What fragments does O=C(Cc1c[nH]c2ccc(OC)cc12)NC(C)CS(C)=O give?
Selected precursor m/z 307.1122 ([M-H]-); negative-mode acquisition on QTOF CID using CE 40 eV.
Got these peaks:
#m/z	rel. int.
144.046	100
145.053	19
146.061	15
172.043	14
185.075	3
226.077	10
228.089	18
228.094	4
229.097	71
229.106	9
Collision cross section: 191.6
